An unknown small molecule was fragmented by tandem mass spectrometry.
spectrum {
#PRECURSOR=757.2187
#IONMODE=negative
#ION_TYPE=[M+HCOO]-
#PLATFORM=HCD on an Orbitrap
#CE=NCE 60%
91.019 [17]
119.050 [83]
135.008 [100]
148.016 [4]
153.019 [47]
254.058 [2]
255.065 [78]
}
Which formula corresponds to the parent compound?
C32H40O18
Origin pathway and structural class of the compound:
Shikimates and Phenylpropanoids > Flavonoids > Flavanones
Translate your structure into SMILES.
O=C1CC(c2ccc(OC3OC(CO)C(O)C(O)C3OC3OCC(O)(CO)C3O)cc2)Oc2cc(OC3OC(CO)C(O)C(O)C3O)ccc21
Which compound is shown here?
Glucoquiritin apioside
Organisms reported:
Glycyrrhiza uralensis, Glycyrrhiza inflata
